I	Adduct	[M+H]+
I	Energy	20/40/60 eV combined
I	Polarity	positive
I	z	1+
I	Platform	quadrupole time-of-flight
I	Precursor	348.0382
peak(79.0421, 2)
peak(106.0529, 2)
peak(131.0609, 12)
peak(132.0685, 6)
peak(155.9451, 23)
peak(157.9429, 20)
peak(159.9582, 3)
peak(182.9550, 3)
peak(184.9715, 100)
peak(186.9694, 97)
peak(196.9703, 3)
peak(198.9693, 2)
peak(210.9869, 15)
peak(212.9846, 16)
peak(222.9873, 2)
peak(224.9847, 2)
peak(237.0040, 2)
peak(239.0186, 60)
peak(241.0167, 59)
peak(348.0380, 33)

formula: C12H18BrN3O2S
smiles: CN(C1CCN(c2ccc(Br)cn2)CC1)S(C)(=O)=O
